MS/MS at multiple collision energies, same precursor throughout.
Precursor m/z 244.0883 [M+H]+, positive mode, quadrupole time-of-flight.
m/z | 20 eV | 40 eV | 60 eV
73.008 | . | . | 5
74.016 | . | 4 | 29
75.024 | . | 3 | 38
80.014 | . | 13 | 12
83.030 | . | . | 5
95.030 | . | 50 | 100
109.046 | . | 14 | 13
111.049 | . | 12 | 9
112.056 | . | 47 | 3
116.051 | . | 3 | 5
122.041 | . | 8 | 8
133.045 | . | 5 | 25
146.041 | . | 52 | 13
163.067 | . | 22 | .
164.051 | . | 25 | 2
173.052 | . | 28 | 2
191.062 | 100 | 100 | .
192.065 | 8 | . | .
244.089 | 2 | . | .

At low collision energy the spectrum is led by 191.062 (C10H8FN2O+); at high energy, 95.030 (C6H4F+) takes over.
Fragments	191.062 C10H8FN2O+, 173.052 C10H6FN2+, 163.067 C9H8FN2+, 109.046 C7H6F+, 95.030 C6H4F+, 80.014 C4H2NO+
Formula	C13H10FN3O
Smiles	N#CCCn1nc(-c2ccc(F)cc2)ccc1=O
